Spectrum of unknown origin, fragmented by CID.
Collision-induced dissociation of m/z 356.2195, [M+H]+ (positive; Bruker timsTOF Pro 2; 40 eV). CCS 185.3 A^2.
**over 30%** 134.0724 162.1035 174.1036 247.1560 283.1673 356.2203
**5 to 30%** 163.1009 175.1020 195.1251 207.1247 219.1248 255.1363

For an [M+H]+ ion, the uncharged species has mass 356.2195 - 1.0073 = 355.2122 Da.
For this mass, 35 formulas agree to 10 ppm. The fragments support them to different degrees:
C20H28F3NO -0.2 ppm, 100%
C18H25N7O +0.5 ppm, 100%
C16H30N5O2P -4.2 ppm, 100%
C18H30FN3OS +8.1 ppm, 95%
Equal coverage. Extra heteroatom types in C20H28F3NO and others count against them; C18H25N7O stands (+0.5 ppm, RDBE 10).
Interpretation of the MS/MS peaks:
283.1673 C15H19N6+, loss of C3H7NO
255.1363 C13H15N6+, loss of C5H11NO
247.1560 C13H19N4O+, loss of C5H7N3
174.1036 C10H12N3+, loss of C8H14N4O
163.1009 C8H11N4+, loss of C10H15N3O
162.1035 C9H12N3+, loss of C9H14N4O
134.0724 C7H8N3+, loss of C11H18N4O
Conclusion: N,N,4,5-tetramethyl-6-[(3R)-3-[(4-methylpyrimidin-2-yl)amino]pyrrolidin-1-yl]pyrimidine-2-carboxamide, C18H25N7O, Cc1ccnc(NC2CCN(c3nc(C(=O)N(C)C)nc(C)c3C)C2)n1.
